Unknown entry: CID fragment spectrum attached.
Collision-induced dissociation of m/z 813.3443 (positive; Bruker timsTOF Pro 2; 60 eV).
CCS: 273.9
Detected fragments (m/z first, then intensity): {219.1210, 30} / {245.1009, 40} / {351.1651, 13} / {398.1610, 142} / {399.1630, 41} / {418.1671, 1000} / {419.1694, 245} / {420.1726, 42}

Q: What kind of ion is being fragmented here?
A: [2M+Na]+
Q: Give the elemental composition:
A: C18H23F2N5O3
Q: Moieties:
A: urea, benzene ring
Q: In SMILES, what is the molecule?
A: O=C(NCCCn1nc2n(c1=O)CCCC2)NCc1ccc(OC(F)F)cc1
